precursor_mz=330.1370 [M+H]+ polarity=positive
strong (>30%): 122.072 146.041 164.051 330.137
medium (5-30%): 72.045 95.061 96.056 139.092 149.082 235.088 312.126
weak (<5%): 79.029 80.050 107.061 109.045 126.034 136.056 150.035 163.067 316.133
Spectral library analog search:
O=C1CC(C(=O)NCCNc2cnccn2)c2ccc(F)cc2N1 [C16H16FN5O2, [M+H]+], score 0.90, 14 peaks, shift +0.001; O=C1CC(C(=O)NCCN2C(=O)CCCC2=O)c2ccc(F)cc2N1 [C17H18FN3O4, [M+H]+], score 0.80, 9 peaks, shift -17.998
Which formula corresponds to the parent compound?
C16H16FN5O2
Determine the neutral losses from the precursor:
H2O (water) to 312.126
Structure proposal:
O=C1CC(C(=O)NCCNc2ncccn2)c2ccc(F)cc2N1
MS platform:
Bruker timsTOF Pro 2
Which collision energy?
20/40/60 eV combined
CCS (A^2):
168.6
